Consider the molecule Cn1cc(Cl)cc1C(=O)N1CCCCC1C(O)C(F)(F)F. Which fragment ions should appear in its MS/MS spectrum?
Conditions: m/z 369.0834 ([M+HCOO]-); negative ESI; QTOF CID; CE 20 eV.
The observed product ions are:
[productMz = 253.0747; i = 1.00; ion = C12H14ClN2O2- / productMz = 323.0779; i = 0.21; ion = C13H15ClF3N2O2- / productMz = 223.0582; i = 0.05 / productMz = 369.0871; i = 0.04]
